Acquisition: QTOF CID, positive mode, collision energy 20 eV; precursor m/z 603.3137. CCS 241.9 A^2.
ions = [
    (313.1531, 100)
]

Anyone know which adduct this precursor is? [2M+Na]+. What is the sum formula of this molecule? C16H22N2O3.
